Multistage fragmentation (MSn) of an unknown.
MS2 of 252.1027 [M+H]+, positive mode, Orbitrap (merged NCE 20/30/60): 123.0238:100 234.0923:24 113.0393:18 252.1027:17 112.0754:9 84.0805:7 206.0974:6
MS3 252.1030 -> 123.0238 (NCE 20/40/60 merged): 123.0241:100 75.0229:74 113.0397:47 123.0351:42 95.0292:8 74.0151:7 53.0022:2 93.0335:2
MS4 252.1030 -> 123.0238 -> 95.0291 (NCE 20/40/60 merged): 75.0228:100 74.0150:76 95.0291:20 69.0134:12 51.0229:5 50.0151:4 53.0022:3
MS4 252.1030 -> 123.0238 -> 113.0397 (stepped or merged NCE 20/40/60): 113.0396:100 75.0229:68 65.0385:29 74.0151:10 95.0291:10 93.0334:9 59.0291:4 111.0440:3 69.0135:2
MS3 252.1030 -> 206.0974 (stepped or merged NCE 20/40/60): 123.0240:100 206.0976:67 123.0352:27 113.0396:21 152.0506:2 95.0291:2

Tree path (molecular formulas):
C13H15FNO3+ -(C6H11NO2)-> C7H4FO+ -(CO)-> C6H4F+
C13H15FNO3+ -(CH2O2)-> C12H13FNO+
Determine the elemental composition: C13H14FNO3. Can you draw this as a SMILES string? O=C(O)C1CCCN(C(=O)c2ccc(F)cc2)C1.
